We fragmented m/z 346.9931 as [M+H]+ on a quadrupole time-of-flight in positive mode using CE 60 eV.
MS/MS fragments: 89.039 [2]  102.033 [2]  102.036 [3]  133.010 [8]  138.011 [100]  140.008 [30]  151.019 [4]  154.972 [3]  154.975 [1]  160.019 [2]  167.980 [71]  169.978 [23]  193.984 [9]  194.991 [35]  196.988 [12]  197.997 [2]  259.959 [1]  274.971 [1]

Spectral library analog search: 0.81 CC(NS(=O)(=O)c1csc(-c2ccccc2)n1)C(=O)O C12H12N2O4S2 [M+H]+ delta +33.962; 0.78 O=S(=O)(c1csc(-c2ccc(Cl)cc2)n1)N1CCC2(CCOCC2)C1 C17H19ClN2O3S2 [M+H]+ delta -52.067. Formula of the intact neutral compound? C12H11ClN2O4S2. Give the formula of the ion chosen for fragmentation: C12H12ClN2O4S2+. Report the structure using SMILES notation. CC(NS(=O)(=O)c1csc(-c2ccc(Cl)cc2)n1)C(=O)O.
